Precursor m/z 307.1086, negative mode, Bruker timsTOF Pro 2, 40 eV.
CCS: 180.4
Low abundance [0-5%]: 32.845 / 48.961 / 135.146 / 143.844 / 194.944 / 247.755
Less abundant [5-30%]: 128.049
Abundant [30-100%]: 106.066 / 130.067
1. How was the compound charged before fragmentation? [M-H]-
2. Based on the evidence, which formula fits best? C18H16N2O3
3. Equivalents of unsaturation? 12
4. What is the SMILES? O=C(O)Cc1cccc(NC(=O)Cc2c[nH]c3ccccc23)c1
